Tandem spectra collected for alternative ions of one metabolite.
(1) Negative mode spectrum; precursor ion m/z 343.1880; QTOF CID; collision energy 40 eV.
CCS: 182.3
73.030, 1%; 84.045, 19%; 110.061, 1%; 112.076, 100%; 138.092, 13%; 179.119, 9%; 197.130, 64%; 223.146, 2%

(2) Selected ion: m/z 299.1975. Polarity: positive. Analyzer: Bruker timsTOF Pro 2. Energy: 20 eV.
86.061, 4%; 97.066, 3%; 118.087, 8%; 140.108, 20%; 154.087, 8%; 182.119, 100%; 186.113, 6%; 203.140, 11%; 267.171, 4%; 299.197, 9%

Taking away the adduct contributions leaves 298.1898 from 343.1880 as [M+HCOO]-; 298.1902 from 299.1975 as [M+H]+.
MolecularFormula: C15H26N2O4. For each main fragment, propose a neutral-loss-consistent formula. from the [M+HCOO]- precursor, 197.130 C10H17N2O2-, 179.119 C10H15N2O-, 138.092 C8H12NO-, 112.076 C6H10NO-, 84.045 C4H6NO-. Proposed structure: COC(=O)CC(C)NC(=O)CC(C)NC(=O)C1CCCC1.
